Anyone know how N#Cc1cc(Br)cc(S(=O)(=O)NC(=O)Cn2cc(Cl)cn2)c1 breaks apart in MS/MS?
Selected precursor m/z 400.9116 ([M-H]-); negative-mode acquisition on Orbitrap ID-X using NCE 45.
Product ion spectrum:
+++ (> 30 %) at m/z 78.919 [Br-] 194.957 195.941 258.919 [C7H4BrN2O2S-].
++ (5–30 %) at m/z 41.999 [CNO-] 179.946 [C7H3BrN-] 243.908 [C7H3BrNO2S-].
+ (≤ 5 %) at m/z 115.031.
